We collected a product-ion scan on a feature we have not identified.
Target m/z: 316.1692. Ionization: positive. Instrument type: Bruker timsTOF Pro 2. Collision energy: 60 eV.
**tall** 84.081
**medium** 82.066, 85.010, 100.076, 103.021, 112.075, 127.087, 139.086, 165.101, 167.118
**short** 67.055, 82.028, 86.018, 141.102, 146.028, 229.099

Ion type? [M+H]+
Neutral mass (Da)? 315.1617
Fragment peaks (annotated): 167.118 C9H15N2O+; 165.101 C9H13N2O+; 127.087 C6H11N2O+; 103.021 C4H7OS+; 100.076 C5H10NO+; 85.010 C4H5S+; 84.081 C5H10N+; 82.066 C5H8N+
Give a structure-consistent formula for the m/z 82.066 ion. C5H8N+
Can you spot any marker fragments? 100.076 = methylene-morpholinium
Which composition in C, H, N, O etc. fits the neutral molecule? C14H25N3O3S
Which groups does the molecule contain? tertiary amine; urea; morpholine; pyrrolidine
Resolved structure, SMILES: O=C(NC1CCS(=O)C1)N1CCCC1CN1CCOCC1
